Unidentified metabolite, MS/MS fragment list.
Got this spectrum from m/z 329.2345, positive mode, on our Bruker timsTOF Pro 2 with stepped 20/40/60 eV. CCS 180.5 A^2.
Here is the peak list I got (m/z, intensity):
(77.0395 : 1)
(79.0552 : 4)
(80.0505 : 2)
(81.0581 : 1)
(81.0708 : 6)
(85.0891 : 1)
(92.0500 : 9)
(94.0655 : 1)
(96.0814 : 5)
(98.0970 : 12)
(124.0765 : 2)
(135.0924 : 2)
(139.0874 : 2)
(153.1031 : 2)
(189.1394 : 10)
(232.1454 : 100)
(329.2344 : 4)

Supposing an [M+H]+ ion, M works out to 329.2345 - 1.0073 = 328.2272 Da.
Within 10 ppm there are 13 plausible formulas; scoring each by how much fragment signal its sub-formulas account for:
C19H28N4O +2.8 ppm, 100%
C9H26F2N10O +4.0 ppm, 82%
C14H28F4N4 +6.7 ppm, 71%
C12H25FN10 +7.5 ppm, 96%
Assigning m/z 139.0874 as C7H11N2O+ works for C19H28N4O; the same peak has no subformula in C12H25FN10.
Given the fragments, C19H28N4O is the most plausible formula (+2.8 ppm; RDBE 8).
Fragment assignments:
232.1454 C13H18N3O+, loss of C6H11N
189.1394 C12H17N2+, loss of C7H12N2O
98.0970 C6H12N+, loss of C13H17N3O
96.0814 C6H10N+, loss of C13H19N3O
92.0500 C6H6N+, loss of C13H23N3O
81.0708 C6H9+, loss of C13H20N4O
79.0552 C6H7+, loss of C13H22N4O
Bond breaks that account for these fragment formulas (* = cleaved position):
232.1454 *C(=O)NCC1CCN(Cc2ccncc2)CC1
189.1394 *CC1CCN(Cc2ccncc2)CC1
98.0970 *N1CC2CC1(C)C2
96.0814 *N1CC2CC1(C)C2
Record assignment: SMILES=C1CN(Cc2ccncc2)CCC1CNC(=O)N1CC2CC1(C)C2; formula=C19H28N4O
